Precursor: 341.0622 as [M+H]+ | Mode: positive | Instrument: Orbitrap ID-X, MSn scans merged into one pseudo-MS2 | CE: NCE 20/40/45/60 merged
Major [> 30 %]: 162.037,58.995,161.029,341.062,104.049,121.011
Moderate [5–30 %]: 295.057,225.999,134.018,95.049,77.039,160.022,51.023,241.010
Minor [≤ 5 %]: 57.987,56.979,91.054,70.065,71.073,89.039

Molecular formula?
C14H16N2O4S2
For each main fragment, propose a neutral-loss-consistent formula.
295.057 C13H15N2O2S2+; 162.037 C9H8NS+; 161.029 C9H7NS+
Rings/DBs:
8
Structure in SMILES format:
CC(C)C(NS(=O)(=O)c1cnc(-c2ccccc2)s1)C(=O)O
